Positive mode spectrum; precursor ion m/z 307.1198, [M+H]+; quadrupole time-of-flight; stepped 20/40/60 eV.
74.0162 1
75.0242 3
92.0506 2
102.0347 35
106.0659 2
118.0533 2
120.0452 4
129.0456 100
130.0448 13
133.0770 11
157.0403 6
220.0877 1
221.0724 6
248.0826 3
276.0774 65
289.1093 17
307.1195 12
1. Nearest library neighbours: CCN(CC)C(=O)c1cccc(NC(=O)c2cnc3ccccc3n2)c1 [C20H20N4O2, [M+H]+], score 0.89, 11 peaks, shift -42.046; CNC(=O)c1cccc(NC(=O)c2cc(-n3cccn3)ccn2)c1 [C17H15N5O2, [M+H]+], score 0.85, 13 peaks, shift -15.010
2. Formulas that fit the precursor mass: C17H14N4O2 (+2.8 ppm), C7H20F2N6OS2 (+5.6 ppm), C14H18N4O2S (-8.2 ppm); 45 CHNOPSFCl formulas within 10 ppm
3. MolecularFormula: C17H14N4O2
4. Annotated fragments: 289.1093 C17H13N4O+; 276.0774 C16H10N3O2+; 248.0826 C15H10N3O+; 157.0403 C9H5N2O+; 133.0770 C8H9N2+; 129.0456 C8H5N2+; 120.0452 C7H6NO+; 102.0347 C7H4N+
5. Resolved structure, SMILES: CNC(=O)c1cccc(NC(=O)c2cnc3ccccc3n2)c1
